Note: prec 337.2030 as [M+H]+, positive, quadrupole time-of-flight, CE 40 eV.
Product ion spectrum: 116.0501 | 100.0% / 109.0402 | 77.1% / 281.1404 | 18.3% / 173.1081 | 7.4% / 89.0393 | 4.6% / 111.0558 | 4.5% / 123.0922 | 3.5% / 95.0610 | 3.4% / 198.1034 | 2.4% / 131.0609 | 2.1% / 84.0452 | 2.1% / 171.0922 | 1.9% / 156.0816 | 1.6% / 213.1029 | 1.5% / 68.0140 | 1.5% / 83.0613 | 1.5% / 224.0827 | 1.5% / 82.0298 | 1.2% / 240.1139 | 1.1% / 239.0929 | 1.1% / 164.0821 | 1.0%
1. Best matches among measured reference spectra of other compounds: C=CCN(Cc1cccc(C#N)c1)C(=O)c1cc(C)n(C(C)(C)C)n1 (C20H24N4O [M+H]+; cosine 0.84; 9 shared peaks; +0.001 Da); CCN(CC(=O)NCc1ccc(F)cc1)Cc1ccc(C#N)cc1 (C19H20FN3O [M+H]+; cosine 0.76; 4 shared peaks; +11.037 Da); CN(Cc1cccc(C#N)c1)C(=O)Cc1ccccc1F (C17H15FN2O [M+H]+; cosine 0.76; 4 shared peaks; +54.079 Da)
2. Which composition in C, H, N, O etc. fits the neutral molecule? C20H24N4O
3. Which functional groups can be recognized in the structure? amide, nitrile, benzene ring, pyrazole
4. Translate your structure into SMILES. C=CCN(Cc1cccc(C#N)c1)C(=O)c1cn(C(C)(C)C)nc1C
